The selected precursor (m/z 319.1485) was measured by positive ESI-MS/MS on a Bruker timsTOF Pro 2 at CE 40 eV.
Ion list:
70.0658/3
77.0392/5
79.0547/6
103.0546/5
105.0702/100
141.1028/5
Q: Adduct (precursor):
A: [M+H]+
Q: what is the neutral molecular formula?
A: C17H22N2O2S
Q: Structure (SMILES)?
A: Cc1ccc(CSCC(=O)NC2CCN(C3CC3)C2=O)cc1
